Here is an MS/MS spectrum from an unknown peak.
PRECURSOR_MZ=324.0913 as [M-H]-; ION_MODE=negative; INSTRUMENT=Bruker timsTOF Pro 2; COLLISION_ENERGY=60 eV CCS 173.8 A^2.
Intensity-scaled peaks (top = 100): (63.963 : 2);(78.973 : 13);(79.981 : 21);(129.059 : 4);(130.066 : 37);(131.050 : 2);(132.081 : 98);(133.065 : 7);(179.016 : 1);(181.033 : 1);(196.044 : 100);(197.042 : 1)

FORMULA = C15H19NO5S
SMILES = O=C(O)C1(O)CCCN(S(=O)(=O)c2ccc3c(c2)CCC3)C1
NAME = 1-(2,3-dihydro-1H-indene-5-sulfonyl)-3-hydroxypiperidine-3-carboxylic acid
